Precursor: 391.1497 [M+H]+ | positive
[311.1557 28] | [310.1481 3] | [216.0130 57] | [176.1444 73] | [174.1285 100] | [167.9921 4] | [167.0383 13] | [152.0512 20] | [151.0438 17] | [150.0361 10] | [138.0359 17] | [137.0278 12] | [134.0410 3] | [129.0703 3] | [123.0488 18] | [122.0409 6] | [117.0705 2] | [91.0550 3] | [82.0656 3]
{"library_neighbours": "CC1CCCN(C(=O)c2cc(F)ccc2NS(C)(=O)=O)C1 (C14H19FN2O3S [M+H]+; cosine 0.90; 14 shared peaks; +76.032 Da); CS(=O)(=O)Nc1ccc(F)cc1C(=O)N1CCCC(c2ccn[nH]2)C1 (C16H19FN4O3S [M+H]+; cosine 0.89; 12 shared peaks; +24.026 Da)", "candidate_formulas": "C15H26F4N2OS2 (+0.4 ppm), C15H18F4N6O2 (-0.8 ppm), C20H23FN2O3S (+2.8 ppm), C14H28FO9P (-7.9 ppm); 134 CHNOPSFCl formulas within 10 ppm", "formula": "C20H23FN2O3S", "precursor_ion": "C20H24FN2O3S+", "smiles": "CS(=O)(=O)Nc1ccc(F)cc1C(=O)N1CCC(Cc2ccccc2)CC1", "instrument": "Bruker timsTOF Pro 2", "collision_energy": "40 eV", "ccs": "188.0"}
